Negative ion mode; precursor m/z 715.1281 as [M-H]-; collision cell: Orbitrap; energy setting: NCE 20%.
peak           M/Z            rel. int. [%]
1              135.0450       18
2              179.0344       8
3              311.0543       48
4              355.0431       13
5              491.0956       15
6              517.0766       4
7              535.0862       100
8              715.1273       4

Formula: C36H28O16
Smiles: O=C(C=Cc1cc(O)c2oc(-c3ccc(O)c(O)c3)c(C(=O)OC(Cc3ccc(O)c(O)c3)C(=O)O)c2c1)OC(Cc1ccc(O)c(O)c1)C(=O)O
Name: Schizotenuin A
Main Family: Lamiaceae
